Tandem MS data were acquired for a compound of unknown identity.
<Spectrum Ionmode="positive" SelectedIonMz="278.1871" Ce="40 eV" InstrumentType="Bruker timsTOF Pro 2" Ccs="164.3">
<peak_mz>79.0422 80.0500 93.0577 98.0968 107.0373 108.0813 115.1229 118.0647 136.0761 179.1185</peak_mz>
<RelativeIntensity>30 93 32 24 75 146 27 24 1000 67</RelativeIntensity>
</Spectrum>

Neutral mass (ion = [M+H]+): 278.1871 - 1.0073 = 277.1798 Da.
How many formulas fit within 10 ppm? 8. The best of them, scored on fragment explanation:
C8H23N9S +0.4 ppm, 23%
C15H23N3O2 +2.9 ppm, 100%
C10H24ClN7 +6.0 ppm, 79%
C8H20FN9O +8.4 ppm, 33%
Going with C15H23N3O2 here - most fragments fit it, +2.9 ppm off, RDBE 6.
Given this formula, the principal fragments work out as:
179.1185 C10H15N2O+, loss of C5H9NO
136.0761 C8H10NO+, loss of C7H14N2O
108.0813 C7H10N+, loss of C8H14N2O2
107.0373 C6H5NO+, loss of C9H19N2O
93.0577 C6H7N+, loss of C9H17N2O2
80.0500 C5H6N+, loss of C10H18N2O2
79.0422 C5H5N+, loss of C10H19N2O2
Fragment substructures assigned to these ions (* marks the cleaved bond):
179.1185 *CCN(*)C(=O)c1cc[nH]c1CCC
136.0761 *C(=O)c1cc[nH]c1CCC
108.0813 *c1cc[nH]c1CCC
107.0373 *Cc1[nH]ccc1C(*)=O
Record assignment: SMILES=CCCc1[nH]ccc1C(=O)N1CCNC(=O)C1C(C)C; formula=C15H23N3O2
